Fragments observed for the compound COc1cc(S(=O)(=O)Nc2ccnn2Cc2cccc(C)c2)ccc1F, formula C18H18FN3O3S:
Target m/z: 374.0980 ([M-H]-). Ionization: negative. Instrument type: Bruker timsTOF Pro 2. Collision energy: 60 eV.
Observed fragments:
110.0180 1.00; 125.0414 0.38 "C7H6FO-"; 184.0887 0.23; 89.0040 0.14; 90.0120 0.11; 189.0033 0.10 "C7H6FO3S-"; 94.0416 0.07 "C4H4N3-"; 252.9975 0.07; 177.0466 0.05; 136.0202 0.05; 81.0342 0.05; 149.0276 0.03; 127.0204 0.03; 163.0314 0.03; 162.0363 0.03; 294.1045 0.03; 204.0582 0.02
